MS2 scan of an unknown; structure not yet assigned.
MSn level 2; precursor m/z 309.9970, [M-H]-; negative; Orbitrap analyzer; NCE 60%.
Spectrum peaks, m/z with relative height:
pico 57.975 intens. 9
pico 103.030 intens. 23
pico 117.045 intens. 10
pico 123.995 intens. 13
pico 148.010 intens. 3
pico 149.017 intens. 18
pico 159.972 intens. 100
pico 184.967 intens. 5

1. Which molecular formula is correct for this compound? C13H11Cl2N3S
2. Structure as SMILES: SC(=NCc1cccnc1)Nc1ccc(Cl)c(Cl)c1
